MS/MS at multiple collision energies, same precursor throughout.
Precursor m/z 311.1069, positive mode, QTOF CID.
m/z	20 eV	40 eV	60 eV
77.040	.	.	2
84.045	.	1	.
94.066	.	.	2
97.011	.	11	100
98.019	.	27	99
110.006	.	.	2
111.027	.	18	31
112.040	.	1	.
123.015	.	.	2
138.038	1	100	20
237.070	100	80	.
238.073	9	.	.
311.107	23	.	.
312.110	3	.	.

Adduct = [M+H]+
Formula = C14H18N2O4S
Smiles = c1sc(CN2C(=O)CCC2=O)nc1C(C)(C)C(=O)OCC
